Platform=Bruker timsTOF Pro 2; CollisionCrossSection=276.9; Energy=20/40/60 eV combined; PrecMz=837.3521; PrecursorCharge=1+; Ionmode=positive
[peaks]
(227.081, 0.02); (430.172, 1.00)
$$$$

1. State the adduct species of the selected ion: [2M+Na]+
2. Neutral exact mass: 407.1821
3. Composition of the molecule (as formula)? C21H24F3N3O2
